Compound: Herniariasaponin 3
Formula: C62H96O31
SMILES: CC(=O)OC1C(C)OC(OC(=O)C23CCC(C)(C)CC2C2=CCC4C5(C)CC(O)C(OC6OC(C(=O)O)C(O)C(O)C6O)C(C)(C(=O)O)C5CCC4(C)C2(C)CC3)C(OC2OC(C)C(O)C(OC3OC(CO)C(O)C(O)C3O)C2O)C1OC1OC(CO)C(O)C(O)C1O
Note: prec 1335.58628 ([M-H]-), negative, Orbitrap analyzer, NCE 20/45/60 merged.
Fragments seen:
59.01346 24 C2H3O2-
71.01346 41 C3H3O2-
72.99273 73 C2HO3-
73.02908 30 C3H5O2-
85.02913 58 C4H5O2-
89.02410 23 C3H5O3-
101.02405 34 C4H5O3-
103.00330 32 C3H3O4-
113.02410 100 C5H5O3-
131.03458 22 C5H7O4-
133.01373 15 C4H5O5-
193.03458 41 C6H9O7-
